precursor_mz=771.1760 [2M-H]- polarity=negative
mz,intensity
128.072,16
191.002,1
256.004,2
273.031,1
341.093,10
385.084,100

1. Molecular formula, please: C17H17F3N2O3S
2. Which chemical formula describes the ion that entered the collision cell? C34H33F6N4O6S2-
3. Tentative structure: CC1(C(=O)O)CCN(C(=O)CCc2nc3cc(C(F)(F)F)ccc3s2)C1
4. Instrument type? Bruker timsTOF Pro 2
5. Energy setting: stepped 20/40/60 eV
6. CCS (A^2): 254.6
